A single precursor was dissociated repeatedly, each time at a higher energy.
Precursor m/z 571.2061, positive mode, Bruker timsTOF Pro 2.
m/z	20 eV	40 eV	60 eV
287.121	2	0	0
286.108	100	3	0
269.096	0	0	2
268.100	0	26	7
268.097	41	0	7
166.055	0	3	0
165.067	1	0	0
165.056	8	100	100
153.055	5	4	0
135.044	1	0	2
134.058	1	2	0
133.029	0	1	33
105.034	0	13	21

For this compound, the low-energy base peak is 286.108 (C16H16NO4+) and the high-energy base peak is 165.056 (C9H9O3+).
adduct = [2M+H]+
fragments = 286.108 C16H16NO4+; 268.097 C16H14NO3+; 165.056 C9H9O3+; 133.029 C8H5O2+; 105.034 C7H5O+
formula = C16H15NO4
smiles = COc1ccc(CNC(=O)c2ccccc2)cc1C(=O)O
name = 2-methoxy-5-[(phenylformamido)methyl]benzoic acid
